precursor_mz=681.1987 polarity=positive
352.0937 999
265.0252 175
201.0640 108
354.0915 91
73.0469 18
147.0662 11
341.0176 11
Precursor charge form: [2M+Na]+
What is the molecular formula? C13H19N3O5S
Output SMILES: c1c(NS(=O)(=O)N2CCOCC2)cccc1OC(=O)N(C)C
MS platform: Bruker timsTOF Pro 2
CE: 20/40/60 eV combined
CCS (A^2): 242.0
